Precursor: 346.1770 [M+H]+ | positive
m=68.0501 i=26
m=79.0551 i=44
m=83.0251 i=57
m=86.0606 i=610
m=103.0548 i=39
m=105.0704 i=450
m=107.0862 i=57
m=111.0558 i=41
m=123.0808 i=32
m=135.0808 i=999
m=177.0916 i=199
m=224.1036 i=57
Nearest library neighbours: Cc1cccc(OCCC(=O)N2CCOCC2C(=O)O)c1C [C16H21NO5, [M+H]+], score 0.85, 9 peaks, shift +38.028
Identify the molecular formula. C18H23N3O4
Write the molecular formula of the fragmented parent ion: C18H24N3O4+
Which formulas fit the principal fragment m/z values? 135.0808 C9H11O+; 105.0704 C8H9+; 86.0606 C4H8NO+
Hydrogen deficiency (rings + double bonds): 9
Key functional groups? amide; alcohol; benzene ring; pyrrolidine
Connectivity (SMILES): Cc1ccc(OCCC(=O)N2CC(O)CC2c2nc(C)no2)c(C)c1
MS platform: Bruker timsTOF Pro 2
Which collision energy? 40 eV
Collision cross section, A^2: 182.3
